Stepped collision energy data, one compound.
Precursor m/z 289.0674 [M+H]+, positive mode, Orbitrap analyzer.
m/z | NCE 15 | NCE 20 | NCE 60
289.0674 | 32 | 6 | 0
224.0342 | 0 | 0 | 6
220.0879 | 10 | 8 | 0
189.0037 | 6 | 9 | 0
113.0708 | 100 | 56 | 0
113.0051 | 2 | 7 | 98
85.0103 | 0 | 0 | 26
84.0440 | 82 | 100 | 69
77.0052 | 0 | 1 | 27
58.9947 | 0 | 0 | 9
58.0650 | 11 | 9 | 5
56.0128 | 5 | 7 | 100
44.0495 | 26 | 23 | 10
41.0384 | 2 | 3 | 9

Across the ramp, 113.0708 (C5H9N2O+) is the base peak at the low end and 56.0128 (C2H2NO+) at the high end.
{"fragments": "113.0708 C5H9N2O+; 85.0103 C4H5S+; 84.0440 C4H6NO+; 77.0052 C2H5OS+; 58.0650 C3H8N+; 56.0128 C2H2NO+; 44.0495 C2H6N+", "formula": "C11H16N2O3S2", "smiles": "CCS(=O)(=O)c1ccc(CNC(=O)N2CCC2)s1"}
